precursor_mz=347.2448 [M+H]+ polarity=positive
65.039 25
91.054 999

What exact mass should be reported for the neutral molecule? 346.2369. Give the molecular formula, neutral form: C19H30N4O2. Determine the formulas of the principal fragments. 91.054 C7H7+. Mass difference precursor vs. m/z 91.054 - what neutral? C12H24N4O2. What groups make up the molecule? amide, tertiary amine, urea, benzene ring, piperidine. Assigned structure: CC(NC(N)=O)C(=O)N(C)C1C(C)CN(Cc2ccccc2)CC1C. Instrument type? Bruker timsTOF Pro 2. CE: 60 eV. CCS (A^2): 178.9.
